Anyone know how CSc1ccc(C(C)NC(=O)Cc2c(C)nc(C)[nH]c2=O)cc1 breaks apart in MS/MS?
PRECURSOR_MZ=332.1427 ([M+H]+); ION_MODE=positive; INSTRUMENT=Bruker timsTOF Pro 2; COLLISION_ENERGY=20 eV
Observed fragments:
136.035 (3, C8H8S+), 137.071 (2, C7H9N2O+), 151.058 (100, C9H11S+), 165.066 (63, C8H9N2O2+), 182.093 (12, C8H12N3O2+)
CCS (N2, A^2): 184.6
